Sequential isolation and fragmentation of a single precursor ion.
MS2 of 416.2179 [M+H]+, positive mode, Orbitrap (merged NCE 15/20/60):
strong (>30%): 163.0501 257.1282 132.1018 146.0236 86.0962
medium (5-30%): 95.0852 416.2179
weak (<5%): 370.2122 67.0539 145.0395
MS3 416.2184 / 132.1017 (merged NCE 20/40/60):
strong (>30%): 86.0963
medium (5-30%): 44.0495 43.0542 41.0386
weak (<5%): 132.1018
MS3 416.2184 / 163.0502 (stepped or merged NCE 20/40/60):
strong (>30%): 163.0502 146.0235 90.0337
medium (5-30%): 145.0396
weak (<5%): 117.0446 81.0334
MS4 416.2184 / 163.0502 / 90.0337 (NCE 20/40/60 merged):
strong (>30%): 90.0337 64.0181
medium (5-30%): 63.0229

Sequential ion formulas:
C22H30N3O5+, minus C16H16N2O3 gives C6H14NO2+
C22H30N3O5+, minus C14H23NO3 gives C8H7N2O2+
1. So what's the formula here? C22H29N3O5
2. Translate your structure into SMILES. C1(Cn2c(=O)[nH]c3ccccc3c2=O)CCC(C(=O)NC(CC(C)C)C(=O)O)CC1
